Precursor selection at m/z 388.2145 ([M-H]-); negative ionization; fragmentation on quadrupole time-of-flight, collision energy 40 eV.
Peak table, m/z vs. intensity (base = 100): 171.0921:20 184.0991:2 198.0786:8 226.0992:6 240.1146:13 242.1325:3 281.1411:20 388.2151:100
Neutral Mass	389.2216
Fragments	281.1411 C16H17N4O-, 240.1146 C14H14N3O-, 226.0992 C13H12N3O-, 171.0921 C11H11N2-
Formula	C23H27N5O
Smiles	Cc1ccc(-c2cc(C(=O)N3CCN(C(C)c4ccccn4)CC3)[nH]n2)cc1C
